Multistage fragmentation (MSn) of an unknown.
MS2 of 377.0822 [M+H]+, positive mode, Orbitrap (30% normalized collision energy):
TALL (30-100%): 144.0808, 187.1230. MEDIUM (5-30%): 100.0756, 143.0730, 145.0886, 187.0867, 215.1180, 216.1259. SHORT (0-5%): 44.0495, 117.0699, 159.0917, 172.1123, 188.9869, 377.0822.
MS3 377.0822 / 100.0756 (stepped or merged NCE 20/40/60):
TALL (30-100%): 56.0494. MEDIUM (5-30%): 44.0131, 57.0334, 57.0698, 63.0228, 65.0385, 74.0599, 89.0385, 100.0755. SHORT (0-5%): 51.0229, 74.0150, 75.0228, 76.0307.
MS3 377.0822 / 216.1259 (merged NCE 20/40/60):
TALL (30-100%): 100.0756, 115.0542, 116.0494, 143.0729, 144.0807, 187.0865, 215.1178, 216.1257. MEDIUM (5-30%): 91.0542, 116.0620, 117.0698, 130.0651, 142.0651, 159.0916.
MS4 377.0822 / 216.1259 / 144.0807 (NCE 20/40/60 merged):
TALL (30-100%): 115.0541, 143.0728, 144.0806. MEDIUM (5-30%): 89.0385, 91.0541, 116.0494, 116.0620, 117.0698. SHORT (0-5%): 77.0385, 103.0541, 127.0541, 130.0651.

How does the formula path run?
C19H19Cl2N2O2+, minus C6H3Cl2O gives C13H16N2O+, minus C3H6NO gives C10H10N+
1. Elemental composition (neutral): C19H18Cl2N2O2
2. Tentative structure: CC(Oc1ccc(Cl)cc1Cl)C(=O)NN=C1CCCc2ccccc21
